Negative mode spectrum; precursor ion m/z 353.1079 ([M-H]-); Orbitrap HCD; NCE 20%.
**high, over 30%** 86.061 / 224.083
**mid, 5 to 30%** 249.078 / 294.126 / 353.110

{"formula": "C18H18N4O2S", "smiles": "Cc1cc(-c2nc3ncccc3o2)ccc1NC(=S)NC(=O)C(C)C"}
